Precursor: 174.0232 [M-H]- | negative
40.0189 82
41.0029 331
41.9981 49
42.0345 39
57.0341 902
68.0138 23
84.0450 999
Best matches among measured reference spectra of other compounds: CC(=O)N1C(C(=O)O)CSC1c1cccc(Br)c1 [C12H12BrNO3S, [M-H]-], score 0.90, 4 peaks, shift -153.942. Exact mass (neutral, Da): 175.0303. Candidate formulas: C4H3F2N5O (-0.5 ppm), C6H9NO3S (+0.9 ppm), C6H7ClFN3 (-4.4 ppm). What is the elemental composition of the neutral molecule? C6H9NO3S. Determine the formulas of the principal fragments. 84.0450 C4H6NO-; 57.0341 C3H5O-; 41.9981 CNO-; 41.0029 C2HO-; 40.0189 C2H2N-. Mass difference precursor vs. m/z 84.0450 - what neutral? C2H2O2S. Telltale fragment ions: 41.9981 = cyanate. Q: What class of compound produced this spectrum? Amino acids, peptides, and analogues. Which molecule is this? 3-acetylthiazolidine-4-carboxylic acid. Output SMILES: CC(=O)N1CSCC1C(=O)O. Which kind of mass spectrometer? Orbitrap ID-X. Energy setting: NCE 60.
